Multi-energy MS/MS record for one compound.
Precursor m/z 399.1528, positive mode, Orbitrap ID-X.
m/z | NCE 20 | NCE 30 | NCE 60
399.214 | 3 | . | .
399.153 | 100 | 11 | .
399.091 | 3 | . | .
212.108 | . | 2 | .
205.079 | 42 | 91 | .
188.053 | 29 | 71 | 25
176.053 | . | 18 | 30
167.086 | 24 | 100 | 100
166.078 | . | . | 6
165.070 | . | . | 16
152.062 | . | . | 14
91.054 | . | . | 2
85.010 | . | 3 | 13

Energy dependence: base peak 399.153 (C25H23N2OS+) at low CE -> 167.086 (C13H11+) at high CE.
Adduct	[M+H]+
Formula	C25H22N2OS
Smiles	O=C(NCCc1csc(-c2ccccc2)n1)C(c1ccccc1)c1ccccc1
